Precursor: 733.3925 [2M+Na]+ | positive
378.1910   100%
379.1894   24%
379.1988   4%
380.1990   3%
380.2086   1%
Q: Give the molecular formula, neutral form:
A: C19H25N5O2
Q: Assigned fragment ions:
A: 378.1910 C19H25N5NaO2+
Q: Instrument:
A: Bruker timsTOF Pro 2
Q: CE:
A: 20 eV
Q: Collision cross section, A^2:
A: 254.5
